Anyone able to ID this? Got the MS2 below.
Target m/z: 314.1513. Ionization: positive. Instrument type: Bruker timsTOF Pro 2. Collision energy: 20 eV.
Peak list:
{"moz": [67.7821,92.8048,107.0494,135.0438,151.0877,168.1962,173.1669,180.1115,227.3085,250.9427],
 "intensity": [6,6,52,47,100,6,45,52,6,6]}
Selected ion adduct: [M+H]+
Which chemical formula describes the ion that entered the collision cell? C17H20N3O3+
How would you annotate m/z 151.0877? C8H11N2O+
Identify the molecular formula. C17H19N3O3
Translate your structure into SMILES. c1cc(C(=O)O)ccc1CN1CCc2nc(COC)ncc2C1
